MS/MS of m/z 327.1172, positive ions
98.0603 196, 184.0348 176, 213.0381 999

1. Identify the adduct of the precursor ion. [M+H]+
2. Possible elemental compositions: C9H18F4N2O6 (-0.5 ppm), C13H21F2O5P (+1.4 ppm), C18H18N2O2S (+3.1 ppm), C11H21ClFN4O2P (+7.5 ppm); 65 CHNOPSFCl formulas within 10 ppm
3. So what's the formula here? C18H18N2O2S
4. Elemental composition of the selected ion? C18H19N2O2S+
5. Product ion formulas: 213.0381 C13H9OS+; 184.0348 C12H8S+; 98.0603 C5H8NO+
6. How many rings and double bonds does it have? 11
7. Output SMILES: C(=O)(NC1CC(=O)N(C)C1)c1ccccc1Sc1ccccc1
8. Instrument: Bruker timsTOF Pro 2
9. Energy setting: 40 eV
10. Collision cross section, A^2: 172.0
